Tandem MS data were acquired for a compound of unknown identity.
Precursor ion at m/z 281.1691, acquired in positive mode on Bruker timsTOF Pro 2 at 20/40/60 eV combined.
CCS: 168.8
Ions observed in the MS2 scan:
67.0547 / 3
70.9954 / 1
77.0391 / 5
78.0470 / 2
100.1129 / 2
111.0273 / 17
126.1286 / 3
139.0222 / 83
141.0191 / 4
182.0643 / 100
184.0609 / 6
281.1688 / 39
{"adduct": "[M+H]+", "formula": "C15H24N2OS", "smiles": "Cc1cc(C(=O)NCCN2CCCCCC2)c(C)s1"}
